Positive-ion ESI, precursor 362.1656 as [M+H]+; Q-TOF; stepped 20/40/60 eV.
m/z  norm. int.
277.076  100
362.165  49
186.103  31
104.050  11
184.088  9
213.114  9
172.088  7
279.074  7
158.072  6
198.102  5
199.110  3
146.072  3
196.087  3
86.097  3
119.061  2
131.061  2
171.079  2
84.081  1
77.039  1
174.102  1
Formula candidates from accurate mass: C12H26F3N5S2 (+0.4 ppm), C17H23N5O2S (+3.0 ppm), C11H25F2N5O4S (-3.3 ppm), C14H25Cl2N7 (+9.6 ppm); 68 CHNOPSFCl formulas within 10 ppm
Which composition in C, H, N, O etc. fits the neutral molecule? C17H23N5O2S
Peak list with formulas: 277.076 C12H13N4O2S+; 213.114 C12H13N4+; 198.102 C12H12N3+; 186.103 C11H12N3+; 184.088 C11H10N3+; 172.088 C10H10N3+; 158.072 C9H8N3+; 146.072 C8H8N3+
Assigned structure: O=S(=O)(NC1CCc2nnc(-c3ccccc3)n2C1)N1CCCCC1
